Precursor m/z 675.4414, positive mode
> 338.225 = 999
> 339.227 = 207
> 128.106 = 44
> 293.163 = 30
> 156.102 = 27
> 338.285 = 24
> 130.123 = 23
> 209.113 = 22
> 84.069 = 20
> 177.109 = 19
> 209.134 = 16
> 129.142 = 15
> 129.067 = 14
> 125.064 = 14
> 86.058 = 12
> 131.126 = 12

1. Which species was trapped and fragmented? [2M+H]+
2. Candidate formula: C18H28FN3O2
3. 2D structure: c1(F)ccc(CNC(=O)N2CC(C)OC(CC)C2)cc1CN(C)C
4. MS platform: Bruker timsTOF Pro 2
5. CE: 20/40/60 eV combined
6. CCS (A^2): 255.7
